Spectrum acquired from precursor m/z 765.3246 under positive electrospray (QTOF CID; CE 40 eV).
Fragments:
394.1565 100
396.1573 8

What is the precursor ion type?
[2M+Na]+
Give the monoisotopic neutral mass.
371.1667
What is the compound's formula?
C20H25N3O2S
